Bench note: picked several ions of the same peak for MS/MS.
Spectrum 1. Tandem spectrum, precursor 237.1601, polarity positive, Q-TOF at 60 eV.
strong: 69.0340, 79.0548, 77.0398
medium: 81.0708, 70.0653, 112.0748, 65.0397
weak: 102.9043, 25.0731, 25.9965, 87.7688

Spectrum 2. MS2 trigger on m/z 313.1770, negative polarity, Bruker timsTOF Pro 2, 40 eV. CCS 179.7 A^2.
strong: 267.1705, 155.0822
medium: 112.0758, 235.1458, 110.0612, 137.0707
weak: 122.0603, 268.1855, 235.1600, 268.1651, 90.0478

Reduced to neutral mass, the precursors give 268.1790 from 237.1601 as [M+H-CH3OH]+; 268.1788 from 313.1770 as [M+HCOO]-.
Question: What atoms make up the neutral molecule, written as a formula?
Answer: C14H24N2O3
Question: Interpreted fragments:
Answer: from the [M+H-CH3OH]+ precursor, 81.0708 C6H9+, 79.0548 C6H7+, 77.0398 C6H5+, 70.0653 C4H8N+, 69.0340 C4H5O+
Question: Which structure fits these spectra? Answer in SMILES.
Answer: COC1(CCNC(=O)C2CC(C)CC(=O)N2)CCC1
